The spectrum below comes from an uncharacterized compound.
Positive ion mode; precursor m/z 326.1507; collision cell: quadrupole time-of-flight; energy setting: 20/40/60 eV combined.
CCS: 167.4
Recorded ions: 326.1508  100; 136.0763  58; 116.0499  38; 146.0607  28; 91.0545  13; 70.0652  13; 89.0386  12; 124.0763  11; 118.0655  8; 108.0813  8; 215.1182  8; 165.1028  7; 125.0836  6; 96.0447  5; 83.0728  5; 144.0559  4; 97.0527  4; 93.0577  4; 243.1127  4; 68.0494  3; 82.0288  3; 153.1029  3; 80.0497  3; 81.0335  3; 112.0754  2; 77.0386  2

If [M+H]+ is correct, the neutral compound is 326.1507 - 1.0073 = 325.1434 Da.
Got 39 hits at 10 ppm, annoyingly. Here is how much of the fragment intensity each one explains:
C18H19N3O3 +2.4 ppm, 100%
C13H20ClN7O +5.0 ppm, 100%
C12H20N7O2P +5.6 ppm, 100%
C11H16FN9O2 +7.1 ppm, 100%
Result: C18H19N3O3 (+2.4 ppm, RDBE 11). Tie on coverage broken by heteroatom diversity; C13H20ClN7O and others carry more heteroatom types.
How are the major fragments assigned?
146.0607 C9H8NO+, loss of C9H12N2O2
136.0763 C8H10NO+, loss of C10H10N2O2
116.0499 C8H6N+, loss of C10H14N2O3
91.0545 C7H7+, loss of C11H13N3O3; benzyl/tropylium
70.0652 C4H8N+, loss of C14H12N2O3; pyrrolinium (proline/pyrrolidine immonium)
The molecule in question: 2-(4-{2-[2-(3-methyl-1,2-oxazol-5-yl)pyrrolidin-1-yl]-2-oxoethoxy}phenyl)acetonitrile (C18H19N3O3), SMILES Cc1cc(C2CCCN2C(=O)COc2ccc(CC#N)cc2)on1.
